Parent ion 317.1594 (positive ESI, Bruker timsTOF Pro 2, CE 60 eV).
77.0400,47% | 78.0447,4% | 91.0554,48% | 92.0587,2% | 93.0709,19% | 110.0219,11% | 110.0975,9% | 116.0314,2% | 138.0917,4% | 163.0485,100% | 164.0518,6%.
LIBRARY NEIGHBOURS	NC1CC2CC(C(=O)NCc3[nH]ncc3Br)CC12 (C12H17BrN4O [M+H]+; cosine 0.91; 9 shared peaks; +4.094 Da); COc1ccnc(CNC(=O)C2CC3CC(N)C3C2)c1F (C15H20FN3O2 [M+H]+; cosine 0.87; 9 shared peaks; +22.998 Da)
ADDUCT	[M+H]+
CANDIDATE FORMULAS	C14H19F3N4O (+3.3 ppm), C12H16N10O (+4.0 ppm), C14H27F3S2 (+4.7 ppm), C13H21FN4O4 (-8.1 ppm), C9H22F2N6O2S (+8.9 ppm); 38 CHNOPSFCl formulas within 10 ppm
FORMULA	C14H19F3N4O
SMILES	Cn1nc(CNC(=O)C2CC3CC(N)C3C2)cc1C(F)(F)F
